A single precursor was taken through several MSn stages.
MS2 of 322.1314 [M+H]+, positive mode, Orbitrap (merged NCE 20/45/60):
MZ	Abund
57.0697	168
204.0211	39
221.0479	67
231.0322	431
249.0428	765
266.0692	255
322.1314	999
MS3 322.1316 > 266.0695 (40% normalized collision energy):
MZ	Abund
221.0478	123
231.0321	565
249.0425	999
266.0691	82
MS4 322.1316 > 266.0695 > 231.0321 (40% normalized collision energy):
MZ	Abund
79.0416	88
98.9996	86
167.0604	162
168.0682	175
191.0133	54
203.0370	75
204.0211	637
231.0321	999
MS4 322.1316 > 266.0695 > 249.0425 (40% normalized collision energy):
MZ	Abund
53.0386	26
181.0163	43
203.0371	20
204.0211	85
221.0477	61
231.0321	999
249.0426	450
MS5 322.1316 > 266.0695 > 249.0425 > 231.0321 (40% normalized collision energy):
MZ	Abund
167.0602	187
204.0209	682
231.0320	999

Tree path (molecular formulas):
C16H21ClN3O2+ -(C4H8)-> C12H13ClN3O2+ -(H5NO)-> C12H8ClN2O+
C16H21ClN3O2+ -(C4H8)-> C12H13ClN3O2+ -(H3N)-> C12H10ClN2O2+ -(H2O)-> C12H8ClN2O+
- Which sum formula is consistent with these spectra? C16H20ClN3O2
- Candidate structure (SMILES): C1(C(=O)NC(C)(C)C)CCN(c2nc3ccc(Cl)cc3o2)C1
